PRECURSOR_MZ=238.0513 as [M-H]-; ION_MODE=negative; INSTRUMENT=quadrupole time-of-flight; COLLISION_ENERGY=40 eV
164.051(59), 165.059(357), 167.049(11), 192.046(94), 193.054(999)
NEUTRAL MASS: 239.0582
FORMULA: C14H9NO3
GROUPS: carboxylic acid, benzene ring
SMILES: O=C(O)c1ccc2noc(-c3ccccc3)c2c1
